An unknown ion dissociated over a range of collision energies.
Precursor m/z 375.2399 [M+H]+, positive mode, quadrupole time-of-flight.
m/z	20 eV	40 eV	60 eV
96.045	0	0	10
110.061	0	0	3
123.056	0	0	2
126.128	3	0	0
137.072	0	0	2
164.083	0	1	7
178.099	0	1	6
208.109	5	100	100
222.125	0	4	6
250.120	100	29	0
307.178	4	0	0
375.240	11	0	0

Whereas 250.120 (C12H16N3O3+) is the most intense fragment under gentle conditions, 208.109 (C10H14N3O2+) prevails under harsh ones.
1. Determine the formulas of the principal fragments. 250.120 C12H16N3O3+; 208.109 C10H14N3O2+; 96.045 C5H6NO+
2. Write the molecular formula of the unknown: C20H30N4O3
3. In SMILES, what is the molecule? Cc1nc(N2CCOCC2)[nH]c(=O)c1CCC(=O)N(C1CC1)C(C)C1CC1
